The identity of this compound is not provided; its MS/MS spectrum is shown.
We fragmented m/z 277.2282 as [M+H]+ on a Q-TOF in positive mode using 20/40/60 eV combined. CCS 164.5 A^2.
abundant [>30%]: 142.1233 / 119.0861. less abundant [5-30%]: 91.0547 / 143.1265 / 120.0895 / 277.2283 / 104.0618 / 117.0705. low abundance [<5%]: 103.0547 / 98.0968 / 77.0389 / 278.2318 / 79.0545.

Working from [M+H]+: M = 277.2282 - 1.0073 = 276.2209 Da.
10 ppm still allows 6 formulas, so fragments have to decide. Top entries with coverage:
C14H29FN2O2 -1.4 ppm, 45%
C17H28N2O +2.8 ppm, 89%
C10H25FN8 +8.3 ppm, 2%
C14H32N2OS -9.5 ppm, 42%
Selected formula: C17H28N2O (error +2.8 ppm, RDBE 5).
Fragment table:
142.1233 C8H16NO+, loss of C9H13N
119.0861 C9H11+, loss of C8H18N2O
117.0705 C9H9+, loss of C8H20N2O
104.0618 C8H8+, loss of C9H21N2O
103.0547 C8H7+, loss of C9H22N2O
98.0968 C6H12N+, loss of C11H17NO
91.0547 C7H7+, loss of C10H22N2O; benzyl/tropylium
Solution: 2-[4-({[(2,4-dimethylphenyl)methyl]amino}methyl)piperidin-1-yl]ethan-1-ol (C17H28N2O), SMILES Cc1ccc(CNCC2CCN(CCO)CC2)c(C)c1.
